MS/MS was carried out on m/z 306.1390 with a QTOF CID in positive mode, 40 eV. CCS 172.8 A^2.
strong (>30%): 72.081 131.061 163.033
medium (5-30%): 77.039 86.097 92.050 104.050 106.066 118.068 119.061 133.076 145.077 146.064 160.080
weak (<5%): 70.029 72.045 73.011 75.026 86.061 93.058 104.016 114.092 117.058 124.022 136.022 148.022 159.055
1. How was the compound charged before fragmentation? [M+H]+
2. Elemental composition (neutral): C14H19N5OS
3. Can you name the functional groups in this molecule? amide; thioether; benzene ring
4. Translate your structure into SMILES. CCCNC(=O)C(C)SCc1nnnn1-c1ccccc1
5. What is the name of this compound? 2-{[(1-phenyl-1H-1,2,3,4-tetrazol-5-yl)methyl]sulfanyl}-N-propylpropanamide
